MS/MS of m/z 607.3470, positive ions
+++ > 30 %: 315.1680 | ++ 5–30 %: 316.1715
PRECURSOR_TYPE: [2M+Na]+
Formula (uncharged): C16H24N2O3
Instrument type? Bruker timsTOF Pro 2
Which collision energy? 40 eV
CCS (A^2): 246.9
